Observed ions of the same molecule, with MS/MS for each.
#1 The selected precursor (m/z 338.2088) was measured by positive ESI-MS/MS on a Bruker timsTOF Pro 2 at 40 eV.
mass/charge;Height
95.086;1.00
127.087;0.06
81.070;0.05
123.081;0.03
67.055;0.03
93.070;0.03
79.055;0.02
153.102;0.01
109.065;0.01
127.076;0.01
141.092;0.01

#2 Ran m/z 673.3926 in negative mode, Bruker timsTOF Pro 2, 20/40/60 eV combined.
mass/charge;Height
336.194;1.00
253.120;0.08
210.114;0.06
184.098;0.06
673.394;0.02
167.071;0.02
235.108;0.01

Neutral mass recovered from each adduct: 337.2015 from 338.2088 as [M+H]+, 337.1999 from 673.3926 as [2M-H]-.
1. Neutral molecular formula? C17H27N3O4
2. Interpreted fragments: from the [M+H]+ precursor, 127.087 C6H11N2O+, 123.081 C8H11O+, 95.086 C7H11+, 81.070 C6H9+, 67.055 C5H7+
3. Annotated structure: CC(NC(=O)CC1CCC(C(=O)O)CC1)c1nc(C(C)(C)C)no1
